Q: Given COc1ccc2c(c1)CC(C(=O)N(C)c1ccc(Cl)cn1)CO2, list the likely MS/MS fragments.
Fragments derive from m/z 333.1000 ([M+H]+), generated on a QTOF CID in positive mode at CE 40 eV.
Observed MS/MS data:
5-30% | 195.0328 [C9H8ClN2O+] / 128.0138 [C8H2NO+] / 107.0507 [C7H7O+] / 105.0704 [C8H9+] / 103.0549 [C8H7+]
30-100% | 163.0757 [C10H11O2+] / 143.0375 [C6H8ClN2+] / 135.0813 [C9H11O+]
Collision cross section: 246.1
